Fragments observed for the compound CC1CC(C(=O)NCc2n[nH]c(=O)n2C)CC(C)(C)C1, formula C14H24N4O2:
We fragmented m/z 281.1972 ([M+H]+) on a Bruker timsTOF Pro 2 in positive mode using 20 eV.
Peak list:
69.0703, 4; 83.0859, 3; 112.0509, 12; 125.1328, 19; 129.0776, 100; 281.1979, 39
